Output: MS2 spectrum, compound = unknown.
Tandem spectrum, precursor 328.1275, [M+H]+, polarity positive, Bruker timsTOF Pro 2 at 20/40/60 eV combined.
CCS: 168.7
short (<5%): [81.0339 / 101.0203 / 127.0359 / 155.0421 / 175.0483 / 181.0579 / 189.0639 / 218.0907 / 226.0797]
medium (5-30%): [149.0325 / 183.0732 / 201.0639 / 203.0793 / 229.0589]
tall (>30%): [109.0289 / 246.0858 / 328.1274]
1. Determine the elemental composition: C15H16F3N3O2
2. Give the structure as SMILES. Cc1ccoc1C(=O)N1CCCC(c2cc(C(F)(F)F)[nH]n2)C1
